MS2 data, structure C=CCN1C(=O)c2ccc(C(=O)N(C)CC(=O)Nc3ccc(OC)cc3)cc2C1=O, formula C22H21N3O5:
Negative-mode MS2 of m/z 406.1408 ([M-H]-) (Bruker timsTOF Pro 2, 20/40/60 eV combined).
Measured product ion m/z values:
large [over 30%] at m/z 406.1415,186.0565,257.0929,134.0253,219.0776,201.0306,242.0701,145.0169.
medium [5 to 30%] at m/z 204.0536,255.0776,229.0970,283.0723.
